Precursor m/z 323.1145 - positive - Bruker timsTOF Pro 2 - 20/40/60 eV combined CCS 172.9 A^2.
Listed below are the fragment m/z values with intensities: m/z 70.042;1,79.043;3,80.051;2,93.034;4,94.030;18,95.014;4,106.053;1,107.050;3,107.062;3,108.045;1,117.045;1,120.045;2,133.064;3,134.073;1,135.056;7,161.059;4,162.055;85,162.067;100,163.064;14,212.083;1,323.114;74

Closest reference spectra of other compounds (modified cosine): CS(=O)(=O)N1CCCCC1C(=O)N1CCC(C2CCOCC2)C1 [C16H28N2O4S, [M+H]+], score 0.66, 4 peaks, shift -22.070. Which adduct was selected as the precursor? [M+H]+. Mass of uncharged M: 322.1066. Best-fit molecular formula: C17H14N4O3. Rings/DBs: 13. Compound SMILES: Cc1oc(-c2ccco2)nc1COc1cccc(-n2cncn2)c1.
